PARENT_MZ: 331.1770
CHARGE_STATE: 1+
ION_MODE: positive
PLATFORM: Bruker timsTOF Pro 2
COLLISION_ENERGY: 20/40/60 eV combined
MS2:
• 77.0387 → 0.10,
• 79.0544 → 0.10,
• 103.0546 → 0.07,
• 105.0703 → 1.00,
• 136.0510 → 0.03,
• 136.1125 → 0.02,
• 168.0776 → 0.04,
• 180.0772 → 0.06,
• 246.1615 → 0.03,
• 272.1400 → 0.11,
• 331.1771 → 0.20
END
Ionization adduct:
[M+H]+
From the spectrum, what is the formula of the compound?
C17H22N4O3
Write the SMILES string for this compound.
c1cn(CCOC)nc1NC(=O)C(=O)N(C)Cc1cccc(C)c1
